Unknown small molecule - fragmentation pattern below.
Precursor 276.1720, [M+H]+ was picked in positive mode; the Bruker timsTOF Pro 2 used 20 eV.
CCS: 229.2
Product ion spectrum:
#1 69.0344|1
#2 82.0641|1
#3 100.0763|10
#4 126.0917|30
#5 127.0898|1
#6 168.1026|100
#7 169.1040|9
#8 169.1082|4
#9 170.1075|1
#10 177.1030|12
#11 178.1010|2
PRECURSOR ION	C15H22N3O2+
FORMULA	C15H21N3O2
RDBE	7
SMILES	CC(CC(=O)N(C)c1ccccn1)N1CCCCC1=O
